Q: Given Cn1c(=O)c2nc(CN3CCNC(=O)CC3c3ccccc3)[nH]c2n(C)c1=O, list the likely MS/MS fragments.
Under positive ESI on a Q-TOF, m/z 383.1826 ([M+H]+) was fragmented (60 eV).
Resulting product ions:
86.061:47[C4H8NO+] 103.055:72[C8H7+] 106.066:14[C7H8N+] 108.056:32 131.050:100[C9H7O+] 136.051:74 174.092:45[C11H12NO+] 193.073:68[C8H9N4O2+]
CCS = 184.8
